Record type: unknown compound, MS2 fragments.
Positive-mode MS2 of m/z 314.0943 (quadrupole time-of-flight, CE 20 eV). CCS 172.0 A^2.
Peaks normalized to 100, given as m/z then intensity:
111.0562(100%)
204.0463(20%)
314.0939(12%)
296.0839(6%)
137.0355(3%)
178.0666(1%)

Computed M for [M+H]+: 314.0943 - 1.0073 = 313.0870
formula_candidates=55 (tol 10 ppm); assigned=C16H12FN3O3; error=+2.4 ppm; rdbe=12
Annotated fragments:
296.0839 C16H11FN3O2+, loss of water (H2O)
204.0463 C11H7FNO2+, loss of C5H6N2O
Fragment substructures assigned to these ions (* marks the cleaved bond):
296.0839 *c1ccncc1NC(=O)Cc1coc(-c2ccc(F)cc2)n1
204.0463 *C(=O)Cc1coc(-c2ccc(F)cc2)n1
Identified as 2-[2-(4-fluorophenyl)-1,3-oxazol-4-yl]-N-(4-hydroxypyridin-3-yl)acetamide (C16H12FN3O3); SMILES: c1(CC(=O)Nc2cnccc2O)coc(-c2ccc(F)cc2)n1
